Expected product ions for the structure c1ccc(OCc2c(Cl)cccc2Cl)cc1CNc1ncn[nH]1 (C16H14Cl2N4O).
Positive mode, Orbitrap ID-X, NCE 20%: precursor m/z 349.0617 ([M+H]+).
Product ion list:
over 30%:
349.060 [C16H15Cl2N4O+]; 265.018 [C14H11Cl2O+]
up to 5%:
190.084 [C9H10N4O+]; 158.977 [C7H5Cl2+]; 97.051 [C3H5N4+]
